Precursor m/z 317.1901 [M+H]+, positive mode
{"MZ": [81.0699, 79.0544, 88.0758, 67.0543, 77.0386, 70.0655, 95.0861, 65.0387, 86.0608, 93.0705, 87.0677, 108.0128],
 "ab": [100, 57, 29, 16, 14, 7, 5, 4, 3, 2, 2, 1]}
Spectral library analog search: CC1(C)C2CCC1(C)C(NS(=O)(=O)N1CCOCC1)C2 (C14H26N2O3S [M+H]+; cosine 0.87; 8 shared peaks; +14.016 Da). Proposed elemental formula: C15H28N2O3S. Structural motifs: secondary amine, sulfonamide, morpholine. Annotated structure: O=S(=O)(CCNC1CCCC(C2CC2)C1)N1CCOCC1. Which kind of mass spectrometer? Bruker timsTOF Pro 2. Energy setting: 60 eV. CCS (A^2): 180.0.
